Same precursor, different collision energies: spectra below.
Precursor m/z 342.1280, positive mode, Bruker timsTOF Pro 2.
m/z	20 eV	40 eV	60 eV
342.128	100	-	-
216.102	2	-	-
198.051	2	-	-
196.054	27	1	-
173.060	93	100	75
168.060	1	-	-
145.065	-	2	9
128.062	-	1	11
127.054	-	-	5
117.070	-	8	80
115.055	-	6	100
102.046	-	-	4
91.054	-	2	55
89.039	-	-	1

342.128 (C18H20N3O2S+) rules the low-energy spectrum, and 115.055 (C9H7+) rules the high-energy one.
What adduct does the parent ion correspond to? [M+H]+. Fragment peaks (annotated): 196.054 C8H10N3OS+; 173.060 C11H9O2+; 128.062 C10H8+; 117.070 C9H9+; 115.055 C9H7+. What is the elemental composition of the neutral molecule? C18H19N3O2S. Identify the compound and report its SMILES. Cc1c(C(=O)N2CCN(c3nccs3)CC2)oc2c(C)cccc12.
